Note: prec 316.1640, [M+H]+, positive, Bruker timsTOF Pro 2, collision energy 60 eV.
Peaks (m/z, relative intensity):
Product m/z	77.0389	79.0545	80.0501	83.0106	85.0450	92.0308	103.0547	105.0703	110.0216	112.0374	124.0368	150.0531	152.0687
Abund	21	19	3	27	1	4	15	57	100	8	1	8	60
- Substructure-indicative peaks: 77.0389 = phenyl
- Predicted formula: C15H20F3N3O
- Ring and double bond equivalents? 6
- Structural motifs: tertiary amine; urea; benzene ring; pyrrolidine; trifluoromethyl
- What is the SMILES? CC(NC(=O)NC1CCN(CC(F)(F)F)C1)c1ccccc1
